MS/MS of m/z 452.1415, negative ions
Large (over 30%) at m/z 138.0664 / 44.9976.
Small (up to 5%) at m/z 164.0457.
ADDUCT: [M+HCOO]-
FORMULA: C18H22FN5O3S
SMILES: CN(C1CN(c2ccc(-c3ccc(F)cc3)nn2)C1)S(=O)(=O)N1CCOCC1
INSTRUMENT: Orbitrap ID-X
COLLISION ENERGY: NCE 60
